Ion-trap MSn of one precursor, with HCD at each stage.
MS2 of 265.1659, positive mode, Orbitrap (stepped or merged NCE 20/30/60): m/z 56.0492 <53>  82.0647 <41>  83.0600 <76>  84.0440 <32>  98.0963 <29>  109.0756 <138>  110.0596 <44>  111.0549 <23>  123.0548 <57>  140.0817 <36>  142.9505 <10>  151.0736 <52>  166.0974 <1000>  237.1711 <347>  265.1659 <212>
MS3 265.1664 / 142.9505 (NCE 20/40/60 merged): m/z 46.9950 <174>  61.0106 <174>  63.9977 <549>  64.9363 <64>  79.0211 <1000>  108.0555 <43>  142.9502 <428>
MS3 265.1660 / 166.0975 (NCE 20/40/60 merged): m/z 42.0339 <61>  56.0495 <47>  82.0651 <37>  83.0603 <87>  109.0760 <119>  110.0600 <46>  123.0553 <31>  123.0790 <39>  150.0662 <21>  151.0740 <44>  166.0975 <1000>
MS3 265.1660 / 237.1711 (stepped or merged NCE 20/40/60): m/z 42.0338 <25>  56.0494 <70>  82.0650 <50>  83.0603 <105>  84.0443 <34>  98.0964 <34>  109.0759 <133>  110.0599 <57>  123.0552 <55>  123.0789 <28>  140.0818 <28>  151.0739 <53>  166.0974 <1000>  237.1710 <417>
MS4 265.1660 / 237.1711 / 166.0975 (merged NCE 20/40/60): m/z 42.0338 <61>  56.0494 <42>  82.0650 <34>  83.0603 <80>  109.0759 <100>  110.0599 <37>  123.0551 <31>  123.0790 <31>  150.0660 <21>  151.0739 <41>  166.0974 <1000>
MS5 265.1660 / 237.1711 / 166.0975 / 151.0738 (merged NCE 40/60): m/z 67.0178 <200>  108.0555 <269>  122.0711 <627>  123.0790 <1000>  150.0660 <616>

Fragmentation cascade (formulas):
C13H21N4O2+, minus C5H9NO gives C8H12N3O+
C13H21N4O2+, minus CO gives C12H21N4O+, minus C4H9N gives C8H12N3O+, minus CH3 gives C7H9N3O+
{"adduct": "[M+H]+", "formula": "C13H20N4O2", "smiles": "CCCC1C(=O)NCCN1c1nc(C)cc(OC)n1"}
